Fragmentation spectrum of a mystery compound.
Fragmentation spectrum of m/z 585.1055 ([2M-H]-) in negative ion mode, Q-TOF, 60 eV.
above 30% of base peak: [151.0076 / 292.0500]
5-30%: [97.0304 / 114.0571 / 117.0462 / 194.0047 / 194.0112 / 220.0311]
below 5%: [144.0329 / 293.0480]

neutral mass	293.0567
precursor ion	C26H23Cl2N6O6-
fragments	292.0500 C13H11ClN3O3-; 194.0112 C8H5ClN3O-; 151.0076 C7H4ClN2-
formula	C13H12ClN3O3
rdbe	9
groups	carboxylic acid; amide; pyridine; pyrazole; aryl chloride
smiles	O=C(NC1CC(C(=O)O)C1)c1cnn2cccc(Cl)c12
name	(1r,3r)-3-{4-chloropyrazolo[1,5-a]pyridine-3-amido}cyclobutane-1-carboxylic acid
